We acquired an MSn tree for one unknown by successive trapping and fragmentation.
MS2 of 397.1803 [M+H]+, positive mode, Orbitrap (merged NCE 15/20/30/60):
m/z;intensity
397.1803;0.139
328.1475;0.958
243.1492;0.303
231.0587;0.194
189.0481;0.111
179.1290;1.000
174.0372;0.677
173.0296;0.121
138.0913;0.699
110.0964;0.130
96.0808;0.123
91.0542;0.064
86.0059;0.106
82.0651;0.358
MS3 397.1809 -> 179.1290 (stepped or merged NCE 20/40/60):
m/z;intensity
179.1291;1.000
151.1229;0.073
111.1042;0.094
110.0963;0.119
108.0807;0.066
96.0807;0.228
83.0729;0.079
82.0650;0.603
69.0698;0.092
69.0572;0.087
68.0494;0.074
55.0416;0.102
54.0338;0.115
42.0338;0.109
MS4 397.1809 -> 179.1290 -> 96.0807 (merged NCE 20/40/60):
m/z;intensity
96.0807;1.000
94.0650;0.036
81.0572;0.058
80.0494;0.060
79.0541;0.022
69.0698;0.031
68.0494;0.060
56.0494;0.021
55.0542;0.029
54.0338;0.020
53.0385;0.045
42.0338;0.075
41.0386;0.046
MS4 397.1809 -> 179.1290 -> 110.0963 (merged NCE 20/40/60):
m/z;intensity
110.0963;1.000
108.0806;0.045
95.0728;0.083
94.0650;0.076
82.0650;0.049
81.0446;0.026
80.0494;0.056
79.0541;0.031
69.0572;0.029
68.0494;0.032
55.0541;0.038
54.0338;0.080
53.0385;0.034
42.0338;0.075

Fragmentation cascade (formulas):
C20H25N6OS+ -(C11H10N2OS)-> C9H15N4+ -(C3H5N3)-> C6H10N+
C20H25N6OS+ -(C11H10N2OS)-> C9H15N4+ -(C2H3N3)-> C7H12N+
{"formula": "C20H24N6OS", "smiles": "O=C(CN1CCC(Cn2ccnn2)CC1)NC(c1ccccc1)c1nccs1"}
